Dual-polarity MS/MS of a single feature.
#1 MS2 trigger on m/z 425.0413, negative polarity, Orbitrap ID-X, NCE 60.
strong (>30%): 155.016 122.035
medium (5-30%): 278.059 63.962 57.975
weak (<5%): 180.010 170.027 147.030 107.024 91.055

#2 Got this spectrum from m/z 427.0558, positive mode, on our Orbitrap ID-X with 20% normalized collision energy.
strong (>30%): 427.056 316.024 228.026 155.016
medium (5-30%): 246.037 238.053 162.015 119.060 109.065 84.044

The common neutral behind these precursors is 426.0486 from 425.0413 as [M-H]-; 426.0485 from 427.0558 as [M+H]+.
{"formula": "C16H18N4O4S3", "fragments": "from the [M-H]- precursor, 107.024 C5H3N2O-, 91.055 C7H7-, 63.962 O2S-", "smiles": "CCSc1nnc(NC(=O)C2CCC(=O)N2S(=O)(=O)c2ccc(C)cc2)s1", "name": "N-[5-(ETHYLSULFANYL)-1,3,4-THIADIAZOL-2-YL]-1-(4-METHYLBENZENESULFONYL)-5-OXOPYRROLIDINE-2-CARBOXAMIDE"}
